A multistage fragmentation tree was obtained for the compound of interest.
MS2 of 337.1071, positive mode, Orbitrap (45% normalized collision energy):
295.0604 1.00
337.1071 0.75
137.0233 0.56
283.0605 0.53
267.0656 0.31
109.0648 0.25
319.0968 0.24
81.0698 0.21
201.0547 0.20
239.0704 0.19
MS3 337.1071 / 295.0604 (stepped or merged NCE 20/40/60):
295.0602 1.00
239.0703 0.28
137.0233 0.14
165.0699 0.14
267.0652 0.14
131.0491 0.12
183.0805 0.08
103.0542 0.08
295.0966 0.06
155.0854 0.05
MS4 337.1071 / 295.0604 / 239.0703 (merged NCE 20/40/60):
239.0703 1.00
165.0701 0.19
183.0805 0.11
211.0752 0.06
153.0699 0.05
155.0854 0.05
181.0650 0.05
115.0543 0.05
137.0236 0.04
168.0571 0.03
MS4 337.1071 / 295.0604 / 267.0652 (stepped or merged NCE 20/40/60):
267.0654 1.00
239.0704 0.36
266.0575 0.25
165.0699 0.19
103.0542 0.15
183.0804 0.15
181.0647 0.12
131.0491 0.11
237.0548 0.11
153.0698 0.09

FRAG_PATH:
C20H17O5+, minus C3H6 gives C17H11O5+, minus C2O2 gives C15H11O3+
C20H17O5+, minus C3H6 gives C17H11O5+, minus CO gives C16H11O4+
1. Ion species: [M+H]+
2. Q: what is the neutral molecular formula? C20H16O5
3. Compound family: Phenylpropanoids and polyketides / Isoflavonoids
4. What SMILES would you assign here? CC1(C)C=Cc2c(ccc(-c3coc4cc(O)ccc4c3=O)c2O)O1
5. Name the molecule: Glabrone
